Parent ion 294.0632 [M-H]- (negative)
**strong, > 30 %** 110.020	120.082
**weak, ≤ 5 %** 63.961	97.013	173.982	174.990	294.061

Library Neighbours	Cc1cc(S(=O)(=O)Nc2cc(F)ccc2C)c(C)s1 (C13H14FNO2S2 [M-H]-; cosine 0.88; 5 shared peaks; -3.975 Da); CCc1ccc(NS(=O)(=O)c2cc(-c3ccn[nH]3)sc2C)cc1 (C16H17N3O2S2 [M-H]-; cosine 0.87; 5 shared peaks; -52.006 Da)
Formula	C14H17NO2S2
Precursor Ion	C14H16NO2S2-
Smiles	CCc1ccccc1NS(=O)(=O)c1cc(C)sc1C
Name	N-(2-ethylphenyl)-2,5-dimethylthiophene-3-sulfonamide
Instrument	Bruker timsTOF Pro 2
Collision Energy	40 eV
Ccs	166.2
